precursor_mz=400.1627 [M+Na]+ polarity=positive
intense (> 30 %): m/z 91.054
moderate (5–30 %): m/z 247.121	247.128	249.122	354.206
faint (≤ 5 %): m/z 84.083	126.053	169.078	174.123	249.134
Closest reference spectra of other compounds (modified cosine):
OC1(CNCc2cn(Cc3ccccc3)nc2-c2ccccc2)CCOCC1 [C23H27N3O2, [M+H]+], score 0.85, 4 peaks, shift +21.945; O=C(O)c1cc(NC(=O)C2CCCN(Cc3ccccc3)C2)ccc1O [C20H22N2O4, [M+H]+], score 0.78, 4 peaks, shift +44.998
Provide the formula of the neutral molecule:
C22H23N3O3
Peak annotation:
126.053 C4H9NNaO2+, 91.054 C7H7+, 84.083 C5H10N+
Identify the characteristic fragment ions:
91.054 = benzyl/tropylium
Does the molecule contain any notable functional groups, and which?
carboxylic acid; secondary amine; benzene ring; pyrazole
Which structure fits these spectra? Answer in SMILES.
C(NCC1(C(=O)O)COC1)c1cn(Cc2ccccc2)nc1-c1ccccc1
Chemical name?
3-({[(1-benzyl-3-phenyl-1H-pyrazol-4-yl)methyl]amino}methyl)oxetane-3-carboxylic acid
Instrument:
Bruker timsTOF Pro 2
Energy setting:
40 eV
CCS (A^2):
189.9
